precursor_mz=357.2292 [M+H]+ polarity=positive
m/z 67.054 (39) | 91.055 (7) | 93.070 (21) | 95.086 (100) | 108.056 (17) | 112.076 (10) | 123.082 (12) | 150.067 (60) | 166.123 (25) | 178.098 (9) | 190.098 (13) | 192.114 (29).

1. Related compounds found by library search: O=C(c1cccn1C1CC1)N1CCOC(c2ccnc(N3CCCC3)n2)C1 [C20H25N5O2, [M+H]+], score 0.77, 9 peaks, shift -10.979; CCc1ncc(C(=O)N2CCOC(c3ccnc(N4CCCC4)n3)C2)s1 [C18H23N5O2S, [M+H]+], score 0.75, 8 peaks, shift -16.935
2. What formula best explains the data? C20H28N4O2
3. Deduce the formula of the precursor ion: C20H29N4O2+
4. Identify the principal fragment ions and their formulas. 192.114 C10H14N3O+; 166.123 C10H16NO+; 150.067 C7H8N3O+; 95.086 C7H11+; 67.054 C5H7+
5. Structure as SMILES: O=C(C1=CCCCCC1)N1CCOC(c2ccnc(N3CCCC3)n2)C1
6. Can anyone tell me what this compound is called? 4-(cyclohept-1-ene-1-carbonyl)-2-[2-(pyrrolidin-1-yl)pyrimidin-4-yl]morpholine
7. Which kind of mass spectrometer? Bruker timsTOF Pro 2
8. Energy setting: 60 eV
9. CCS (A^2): 192.7
